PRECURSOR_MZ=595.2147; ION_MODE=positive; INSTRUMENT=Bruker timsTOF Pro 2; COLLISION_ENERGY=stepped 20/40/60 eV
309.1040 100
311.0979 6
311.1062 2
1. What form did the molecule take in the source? [2M+Na]+
2. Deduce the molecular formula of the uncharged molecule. C16H18N2OS
3. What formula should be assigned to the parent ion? C32H36N4NaO2S2+
4. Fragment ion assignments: 309.1040 C16H18N2NaOS+
